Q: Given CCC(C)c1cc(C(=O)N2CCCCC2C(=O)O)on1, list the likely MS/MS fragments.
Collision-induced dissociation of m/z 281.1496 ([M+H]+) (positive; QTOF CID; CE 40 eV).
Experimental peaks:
68.013=26 C3H2NO+, 84.081=100 C5H10N+, 96.081=2 C6H10N+,
124.076=21 C7H10NO+, 128.072=8 C6H10NO2+, 152.071=54 C8H10NO2+,
179.083=8 C9H11N2O2+, 235.144=12 C13H19N2O2+
